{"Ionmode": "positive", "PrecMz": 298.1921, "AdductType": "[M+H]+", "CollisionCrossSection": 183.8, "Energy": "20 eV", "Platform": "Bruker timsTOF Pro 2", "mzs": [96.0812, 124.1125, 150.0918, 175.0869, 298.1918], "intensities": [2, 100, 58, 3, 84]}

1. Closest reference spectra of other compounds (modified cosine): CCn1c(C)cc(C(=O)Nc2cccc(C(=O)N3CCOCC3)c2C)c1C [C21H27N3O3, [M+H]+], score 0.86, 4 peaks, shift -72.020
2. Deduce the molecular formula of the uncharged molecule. C18H23N3O
3. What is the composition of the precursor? C18H24N3O+
4. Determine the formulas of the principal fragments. 175.0869 C10H11N2O+; 150.0918 C9H12NO+; 124.1125 C8H14N+
5. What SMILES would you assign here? CCn1c(C)cc(C(=O)Nc2ccc3c(c2)CNCC3)c1C
